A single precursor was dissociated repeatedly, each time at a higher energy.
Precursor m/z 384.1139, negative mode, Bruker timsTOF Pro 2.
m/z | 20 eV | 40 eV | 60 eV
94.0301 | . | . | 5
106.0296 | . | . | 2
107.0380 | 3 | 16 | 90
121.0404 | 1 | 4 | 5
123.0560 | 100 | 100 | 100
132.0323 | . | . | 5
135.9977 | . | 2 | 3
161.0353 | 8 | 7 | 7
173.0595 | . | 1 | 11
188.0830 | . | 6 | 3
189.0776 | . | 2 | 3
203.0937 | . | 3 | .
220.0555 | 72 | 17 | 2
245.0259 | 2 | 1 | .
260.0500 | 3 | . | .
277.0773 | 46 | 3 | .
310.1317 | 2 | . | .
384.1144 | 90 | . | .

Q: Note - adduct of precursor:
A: [M-H]-
Q: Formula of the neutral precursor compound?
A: C18H19N5O3S
Q: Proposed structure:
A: COc1ccc(-n2c(C)nnc2SCC(=O)NCc2ncccc2O)cc1
